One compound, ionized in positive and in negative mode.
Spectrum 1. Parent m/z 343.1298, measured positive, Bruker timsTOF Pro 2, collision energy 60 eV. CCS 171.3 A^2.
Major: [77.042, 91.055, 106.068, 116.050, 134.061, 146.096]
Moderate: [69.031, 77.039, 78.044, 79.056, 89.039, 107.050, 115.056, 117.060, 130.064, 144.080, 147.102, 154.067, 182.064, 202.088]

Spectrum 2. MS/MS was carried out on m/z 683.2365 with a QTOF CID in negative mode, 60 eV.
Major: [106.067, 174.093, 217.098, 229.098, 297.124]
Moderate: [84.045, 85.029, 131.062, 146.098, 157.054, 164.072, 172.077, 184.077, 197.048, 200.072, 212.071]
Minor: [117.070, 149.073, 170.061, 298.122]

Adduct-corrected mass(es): 342.1225 from 343.1298 as [M+H]+, 342.1219 from 683.2365 as [2M-H]-.
Top-ranked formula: C18H18N2O5
Fragment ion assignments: from the [2M-H]- precursor, 297.124 C17H17N2O3-; 229.098 C13H13N2O2-; 217.098 C12H13N2O2-; 174.093 C11H12NO-; 106.067 C7H8N-
Q: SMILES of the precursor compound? CN(C(=O)C1CC1)c1ccccc1C(=O)NCc1ccc(C(=O)O)o1
What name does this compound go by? 5-({[2-(N-methylcyclopropaneamido)phenyl]formamido}methyl)furan-2-carboxylic acid
